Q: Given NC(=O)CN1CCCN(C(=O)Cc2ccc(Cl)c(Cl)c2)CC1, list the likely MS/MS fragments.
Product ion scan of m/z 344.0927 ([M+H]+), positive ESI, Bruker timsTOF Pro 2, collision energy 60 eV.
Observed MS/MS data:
• (70.065,10)
• (82.065,4)
• (84.081,3)
• (85.076,3)
• (113.107,13)
• (123.000,11)
• (149.017,4)
• (150.025,11)
• (158.977,100)
• (206.037,8)
• (256.032,7)
Collision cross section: 172.2
